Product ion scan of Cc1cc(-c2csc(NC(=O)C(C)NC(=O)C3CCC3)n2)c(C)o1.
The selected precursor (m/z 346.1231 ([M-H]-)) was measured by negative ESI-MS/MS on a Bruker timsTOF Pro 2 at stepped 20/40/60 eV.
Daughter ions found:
#1 151.034:18
#2 152.072:3
#3 159.055:6
#4 193.044:100
#5 230.093:2
#6 264.081:4
#7 346.123:63
CCS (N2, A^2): 194.5
